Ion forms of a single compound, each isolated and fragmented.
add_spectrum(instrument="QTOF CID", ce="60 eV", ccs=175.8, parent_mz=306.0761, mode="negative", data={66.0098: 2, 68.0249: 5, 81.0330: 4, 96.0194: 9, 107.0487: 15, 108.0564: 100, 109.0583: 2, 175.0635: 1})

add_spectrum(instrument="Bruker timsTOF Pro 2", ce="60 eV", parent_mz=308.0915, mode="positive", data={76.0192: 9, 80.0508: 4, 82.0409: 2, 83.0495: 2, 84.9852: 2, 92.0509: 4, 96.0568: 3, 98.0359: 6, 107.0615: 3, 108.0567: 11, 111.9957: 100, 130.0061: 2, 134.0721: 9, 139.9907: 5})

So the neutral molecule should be 307.0834 from 306.0761 as [M-H]-; 307.0842 from 308.0915 as [M+H]+.
Q: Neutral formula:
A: C13H14ClN5O2
Q: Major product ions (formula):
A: from the [M+H]+ precursor, 139.9907 C6H3ClNO+, 134.0721 C7H8N3+, 111.9957 C5H3ClN+, 98.0359 C3H4N3O+, 76.0192 C5H2N+
Q: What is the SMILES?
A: O=C(NCC1CCC(c2ncn[nH]2)O1)c1ncccc1Cl
Q: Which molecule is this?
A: 3-chloro-N-{[(2R,5S)-5-(1H-1,2,4-triazol-5-yl)oxolan-2-yl]methyl}pyridine-2-carboxamide
